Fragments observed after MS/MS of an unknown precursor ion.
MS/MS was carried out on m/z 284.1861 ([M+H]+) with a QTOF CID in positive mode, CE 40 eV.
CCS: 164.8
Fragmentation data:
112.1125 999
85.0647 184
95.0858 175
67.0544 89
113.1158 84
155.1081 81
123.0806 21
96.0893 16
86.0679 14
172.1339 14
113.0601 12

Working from [M+H]+: M = 284.1861 - 1.0073 = 283.1788 Da.
Got 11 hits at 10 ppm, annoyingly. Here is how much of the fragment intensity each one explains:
C15H25NO4 +1.6 ppm, 93%
C16H21N5 -3.1 ppm, 87%
C13H22FN5O -7.1 ppm, 88%
C15H26ClN3 -9.5 ppm, 87%
m/z 155.1081 unexplained by C13H22FN5O; explained by C15H25NO4 as C9H15O2+.
Final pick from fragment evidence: C15H25NO4, at +1.6 ppm, RDBE 4.
Which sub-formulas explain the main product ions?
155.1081 C9H15O2+, loss of C6H11NO2
112.1125 C7H14N+, loss of C8H12O4
95.0858 C7H11+, loss of C8H15NO4
85.0647 C5H9O+, loss of C10H17NO3
67.0544 C5H7+, loss of C10H19NO4
Structural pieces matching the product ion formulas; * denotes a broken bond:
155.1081 *C1(C(=O)OC)CCCCCC1
112.1125 *NC1(*)CCCCCC1
95.0858 *C1(*)CCCCCC1
85.0647 *C1CCOCC1
These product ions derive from COC(=O)C1(NC(=O)C2CCOCC2)CCCCCC1, molecular formula C15H25NO4.
